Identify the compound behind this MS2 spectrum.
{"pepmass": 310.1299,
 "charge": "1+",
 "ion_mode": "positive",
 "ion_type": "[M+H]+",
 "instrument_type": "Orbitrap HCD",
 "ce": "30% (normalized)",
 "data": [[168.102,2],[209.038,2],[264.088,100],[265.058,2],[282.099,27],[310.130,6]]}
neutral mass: 309.1226
formula: C16H15N5O2
groups: ester; benzene ring; pyrazole
smiles: c1(N)c(C(=O)OCC)cnn1-c1ccc(-c2ccccc2)nn1
name: ethyl 5-amino-1-(6-phenyl-3-pyridazinyl)-1H-pyrazole-4-carboxylate
